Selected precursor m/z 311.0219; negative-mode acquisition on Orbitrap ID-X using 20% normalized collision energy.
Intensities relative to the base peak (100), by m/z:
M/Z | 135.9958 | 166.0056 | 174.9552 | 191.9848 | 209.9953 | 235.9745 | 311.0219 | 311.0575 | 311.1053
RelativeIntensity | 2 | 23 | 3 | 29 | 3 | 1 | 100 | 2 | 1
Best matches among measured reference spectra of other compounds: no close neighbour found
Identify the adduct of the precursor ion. [M-H]-
Candidate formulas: C13H13Cl2F3O (-1.2 ppm), C14H11ClF2N2S (-2.5 ppm), C16H9ClN2O3 (-3.2 ppm), C11H11F3O5S (+4.0 ppm); 44 CHNOPSFCl formulas within 5 ppm
Deduce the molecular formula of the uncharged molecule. C16H9ClN2O3
Molecular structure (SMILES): c1cc(Cl)cc2c1oc1c(=O)n(-c3ccccc3)c(=O)[nH]c12
